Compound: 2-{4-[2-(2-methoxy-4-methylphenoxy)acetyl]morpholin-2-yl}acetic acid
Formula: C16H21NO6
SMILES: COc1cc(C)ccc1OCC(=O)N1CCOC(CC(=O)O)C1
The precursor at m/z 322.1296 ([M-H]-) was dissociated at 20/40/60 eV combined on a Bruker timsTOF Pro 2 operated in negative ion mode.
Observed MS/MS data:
m/z 122.0369[100](C7H6O2-) 195.0657[76] 137.0605[60](C8H9O2-) 322.1298[48](C16H20NO6-) 136.0524[3](C8H8O2-) 163.0393[3](C9H7O3-).
